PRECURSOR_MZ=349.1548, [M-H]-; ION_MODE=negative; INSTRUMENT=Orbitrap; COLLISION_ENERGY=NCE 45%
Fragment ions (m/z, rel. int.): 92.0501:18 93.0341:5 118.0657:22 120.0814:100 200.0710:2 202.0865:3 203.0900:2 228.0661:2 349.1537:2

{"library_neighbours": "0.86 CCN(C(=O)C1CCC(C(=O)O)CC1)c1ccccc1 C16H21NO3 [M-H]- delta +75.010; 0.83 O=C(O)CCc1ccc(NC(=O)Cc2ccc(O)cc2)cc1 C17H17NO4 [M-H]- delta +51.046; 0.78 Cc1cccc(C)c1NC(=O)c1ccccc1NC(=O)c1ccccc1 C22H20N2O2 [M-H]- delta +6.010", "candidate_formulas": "C13H23F5N2O3 (-2.3 ppm), C21H22N2O3 (-2.8 ppm), C17H18N8O (+4.9 ppm); 27 CHNOPSFCl formulas within 5 ppm", "formula": "C21H22N2O3", "class": "Anilides", "groups": "amide, benzene ring, pyridine", "smiles": "CCc1cccc2c1c(O)c(C(=O)N(CC)c1ccccc1)c(=O)n2C", "name": "Paquinimod"}
